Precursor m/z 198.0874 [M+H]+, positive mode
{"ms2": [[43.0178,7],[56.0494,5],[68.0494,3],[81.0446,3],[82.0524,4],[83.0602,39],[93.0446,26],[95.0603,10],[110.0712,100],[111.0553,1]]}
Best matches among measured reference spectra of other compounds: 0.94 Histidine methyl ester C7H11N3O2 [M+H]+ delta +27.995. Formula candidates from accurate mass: C8H11N3O3 (+0.4 ppm), C6H13F2N3S (+1.5 ppm). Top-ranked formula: C8H11N3O3. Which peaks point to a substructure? 110.0712 = histidine immonium. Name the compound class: Organic acids and derivatives > Carboxylic acids and derivatives > Amino acids, peptides, and analogues. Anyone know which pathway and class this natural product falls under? Amino acids and Peptides > Small peptides > Dipeptides. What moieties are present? carboxylic acid, amide, imidazole. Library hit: N-Acetyl-L-histidine. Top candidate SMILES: CC(=O)NC(Cc1cnc[nH]1)C(=O)O. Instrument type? Orbitrap ID-X. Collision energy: NCE 60.
